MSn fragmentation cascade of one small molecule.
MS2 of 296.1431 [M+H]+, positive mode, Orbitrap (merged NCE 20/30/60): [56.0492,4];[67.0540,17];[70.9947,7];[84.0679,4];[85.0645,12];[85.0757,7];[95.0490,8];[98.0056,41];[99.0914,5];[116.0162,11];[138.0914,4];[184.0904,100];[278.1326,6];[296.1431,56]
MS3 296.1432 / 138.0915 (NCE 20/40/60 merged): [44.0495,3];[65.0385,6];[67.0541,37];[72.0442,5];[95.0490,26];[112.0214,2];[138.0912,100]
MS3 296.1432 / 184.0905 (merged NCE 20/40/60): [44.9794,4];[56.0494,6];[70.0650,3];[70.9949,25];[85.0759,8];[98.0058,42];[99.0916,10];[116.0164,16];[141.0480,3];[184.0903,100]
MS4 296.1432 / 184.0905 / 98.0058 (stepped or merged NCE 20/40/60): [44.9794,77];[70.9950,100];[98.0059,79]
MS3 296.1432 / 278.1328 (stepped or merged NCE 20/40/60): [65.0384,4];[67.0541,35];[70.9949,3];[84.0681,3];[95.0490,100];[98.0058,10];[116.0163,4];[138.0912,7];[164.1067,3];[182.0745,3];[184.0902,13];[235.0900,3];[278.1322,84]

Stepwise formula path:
C14H22N3O2S+, minus C6H10N2OS gives C8H12NO+
C14H22N3O2S+, minus C6H8O2 gives C8H14N3S+, minus C4H10N2 gives C4H4NS+
C14H22N3O2S+, minus H2O gives C14H20N3OS+
FORMULA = C14H21N3O2S
SMILES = O=C(N1CCN(Cc2cscn2)CC1)C1(O)CCCC1
